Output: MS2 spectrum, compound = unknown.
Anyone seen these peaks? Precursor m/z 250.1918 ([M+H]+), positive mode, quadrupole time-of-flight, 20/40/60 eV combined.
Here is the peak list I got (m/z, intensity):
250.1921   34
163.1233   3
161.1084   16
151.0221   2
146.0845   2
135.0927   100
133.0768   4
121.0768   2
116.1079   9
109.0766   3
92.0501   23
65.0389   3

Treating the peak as [M+H]+ leaves a neutral of 250.1918 - 1.0073 = 249.1845 Da.
Candidates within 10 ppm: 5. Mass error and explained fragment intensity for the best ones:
C14H23N3O +1.7 ppm, 99%
C11H24FN3O2 -2.9 ppm, 6%
C12H28NO2P -5.0 ppm, 6%
C7H20FN9 +7.8 ppm, 75%
The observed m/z 116.1079 matches C6H14NO+, which is contained in C14H23N3O and absent from C7H20FN9.
Formula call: C14H23N3O | +1.7 ppm | RDBE 5
Taking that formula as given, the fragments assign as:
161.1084 C10H13N2+, loss of C4H11NO
135.0927 C8H11N2+, loss of C6H13NO
133.0768 C8H9N2+, loss of C6H15NO
116.1079 C6H14NO+, loss of C8H10N2
92.0501 C6H6N+, loss of C8H18N2O
Conclusion: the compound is CCC(CO)N1CCN(c2cccc(C)n2)CC1, formula C14H23N3O.
